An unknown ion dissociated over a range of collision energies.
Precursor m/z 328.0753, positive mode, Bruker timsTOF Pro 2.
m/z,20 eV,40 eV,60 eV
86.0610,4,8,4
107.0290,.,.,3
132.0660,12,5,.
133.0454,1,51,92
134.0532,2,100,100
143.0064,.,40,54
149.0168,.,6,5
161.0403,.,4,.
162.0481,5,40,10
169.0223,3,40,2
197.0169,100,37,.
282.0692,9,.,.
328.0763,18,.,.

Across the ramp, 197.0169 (C10H7ClFO+) is the base peak at the low end and 134.0532 (C9H7F+) at the high end.
ADDUCT	[M+H]+
FORMULA	C15H15ClFNO4
SMILES	O=C(O)C1CN(C(=O)C2CC2c2c(F)cccc2Cl)CCO1
